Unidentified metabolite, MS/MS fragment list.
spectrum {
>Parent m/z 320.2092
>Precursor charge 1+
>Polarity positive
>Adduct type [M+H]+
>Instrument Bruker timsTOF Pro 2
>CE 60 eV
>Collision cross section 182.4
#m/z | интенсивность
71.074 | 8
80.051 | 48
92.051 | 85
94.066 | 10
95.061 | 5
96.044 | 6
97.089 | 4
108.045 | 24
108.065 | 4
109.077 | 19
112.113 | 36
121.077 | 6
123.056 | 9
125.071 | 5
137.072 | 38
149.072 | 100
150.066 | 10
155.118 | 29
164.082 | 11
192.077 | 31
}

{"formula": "C16H25N5O2", "smiles": "CN(C)C1CCC(NC(=O)N2CCc3c(ncn(C)c3=O)C2)C1"}
